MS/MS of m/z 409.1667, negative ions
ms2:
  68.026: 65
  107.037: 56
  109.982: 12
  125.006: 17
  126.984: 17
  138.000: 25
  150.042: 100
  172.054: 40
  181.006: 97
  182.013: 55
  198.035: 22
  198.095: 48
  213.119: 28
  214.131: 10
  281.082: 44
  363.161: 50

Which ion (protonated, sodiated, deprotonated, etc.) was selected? [M+HCOO]-. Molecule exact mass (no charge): 364.1681. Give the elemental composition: C16H24N6O2S. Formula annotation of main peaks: 363.161 C16H23N6O2S-, 281.082 C10H13N6O2S-, 198.095 C10H16NOS-, 182.013 C5H4N5OS-, 181.006 C7H5N2O2S-, 172.054 C6H10N3OS-, 150.042 C5H4N5O-, 68.026 C2H2N3-. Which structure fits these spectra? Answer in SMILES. CC(C)C(Sc1nnc(Cn2cncn2)o1)C(=O)NC1CCCCC1. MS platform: Bruker timsTOF Pro 2. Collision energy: 40 eV. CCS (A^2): 192.1.
